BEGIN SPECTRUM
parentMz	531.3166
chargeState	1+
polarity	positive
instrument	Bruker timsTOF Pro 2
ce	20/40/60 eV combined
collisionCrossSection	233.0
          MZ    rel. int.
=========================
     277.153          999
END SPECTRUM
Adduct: [2M+Na]+
Neutral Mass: 254.1630
Formula: C13H22N2O3
Rdbe: 4
